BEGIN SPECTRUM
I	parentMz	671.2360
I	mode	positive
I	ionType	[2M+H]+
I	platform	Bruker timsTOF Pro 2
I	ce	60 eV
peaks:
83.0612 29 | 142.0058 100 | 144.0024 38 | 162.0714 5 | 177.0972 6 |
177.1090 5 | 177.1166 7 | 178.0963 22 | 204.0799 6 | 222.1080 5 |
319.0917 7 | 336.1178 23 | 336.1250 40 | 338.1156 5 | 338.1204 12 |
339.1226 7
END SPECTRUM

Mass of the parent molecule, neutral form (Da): 335.1149. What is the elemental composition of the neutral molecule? C15H18ClN5O2. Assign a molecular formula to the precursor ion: C30H37Cl2N10O4+. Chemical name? 4-chloro-1-methyl-N-[(2R,3R)-2-(1-methyl-1H-imidazol-5-yl)-6-oxopiperidin-3-yl]-1H-pyrrole-2-carboxamide. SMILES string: O=C1CCC(NC(=O)c2cc(Cl)cn2C)C(c2cncn2C)N1.
